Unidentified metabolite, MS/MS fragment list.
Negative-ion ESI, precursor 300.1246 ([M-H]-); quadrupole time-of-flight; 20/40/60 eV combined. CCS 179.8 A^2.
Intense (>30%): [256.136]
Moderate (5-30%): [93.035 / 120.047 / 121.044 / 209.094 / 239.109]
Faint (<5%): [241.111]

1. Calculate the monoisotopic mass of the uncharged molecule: 301.1314
2. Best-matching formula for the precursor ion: C17H18NO4-
3. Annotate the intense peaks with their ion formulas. 256.136 C16H18NO2-; 241.111 C15H15NO2-; 239.109 C16H15O2-; 120.047 C7H6NO-; 93.035 C6H5O-
4. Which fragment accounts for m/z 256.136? C16H18NO2-
5. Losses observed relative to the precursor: CO2 (carbon dioxide) to 256.136
6. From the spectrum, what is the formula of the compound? C17H19NO4
7. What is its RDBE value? 9
8. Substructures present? carboxylic acid, amide, methoxy, benzene ring
9. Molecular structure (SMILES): O(C)c1ccc(C(NC(=O)C2CC3C=CC2C3)C(=O)O)cc1
10. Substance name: 2-({bicyclo[2.2.1]hept-5-en-2-yl}formamido)-2-(4-methoxyphenyl)acetic acid
